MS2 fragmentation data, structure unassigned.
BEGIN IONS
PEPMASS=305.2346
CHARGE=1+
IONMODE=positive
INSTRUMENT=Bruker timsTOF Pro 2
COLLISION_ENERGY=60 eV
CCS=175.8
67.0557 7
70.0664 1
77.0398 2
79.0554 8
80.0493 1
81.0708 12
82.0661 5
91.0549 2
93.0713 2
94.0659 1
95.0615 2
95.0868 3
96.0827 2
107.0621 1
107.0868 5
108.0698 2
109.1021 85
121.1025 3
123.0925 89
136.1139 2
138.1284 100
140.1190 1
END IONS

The [M+H]+ assignment implies a neutral mass of 305.2346 - 1.0073 = 304.2273 Da.
Of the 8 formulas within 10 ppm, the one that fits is C17H28N4O (+3.3 ppm, RDBE 6).
Peak-by-peak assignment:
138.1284 C9H16N+, loss of C8H13N3O
123.0925 C7H11N2+, loss of C10H18N2O
109.1021 C8H13+, loss of C9H16N4O
107.0868 C8H11+, loss of C9H18N4O
81.0708 C6H9+, loss of C11H20N4O
79.0554 C6H7+, loss of C11H22N4O
67.0557 C5H7+, loss of C12H22N4O
Matched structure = N-[2-(1,5-dimethyl-1H-pyrazol-3-yl)ethyl]-decahydroisoquinoline-1-carboxamide, C17H28N4O, Cc1cc(CCNC(=O)C2NCCC3CCCCC32)nn1C
